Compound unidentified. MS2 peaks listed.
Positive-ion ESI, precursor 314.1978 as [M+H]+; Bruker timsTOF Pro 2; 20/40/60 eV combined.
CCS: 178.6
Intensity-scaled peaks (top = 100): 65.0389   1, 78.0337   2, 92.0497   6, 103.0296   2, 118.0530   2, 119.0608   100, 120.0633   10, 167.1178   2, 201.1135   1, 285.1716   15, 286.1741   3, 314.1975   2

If [M+H]+ is correct, the neutral compound is 314.1978 - 1.0073 = 313.1905 Da.
Within 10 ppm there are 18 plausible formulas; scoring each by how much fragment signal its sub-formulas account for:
C17H23N5O +0.8 ppm, 91%
C14H24FN5O2 -2.8 ppm, 88%
C15H28N3O2P -4.4 ppm, 88%
C14H27N5OS -9.9 ppm, 78%
Tie-break: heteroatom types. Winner C17H23N5O (+0.8 ppm, RDBE 9); runner-up C14H24FN5O2 needs more element kinds.
Formulas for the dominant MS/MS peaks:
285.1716 C16H21N4O+, loss of CH3N
119.0608 C7H7N2+, loss of C10H17N3O
92.0497 C6H6N+, loss of C11H18N4O
Our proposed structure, Cn1cc(CNCC2CCCOC2c2ccnn2C)cc1C#N, matches the formula C17H23N5O.
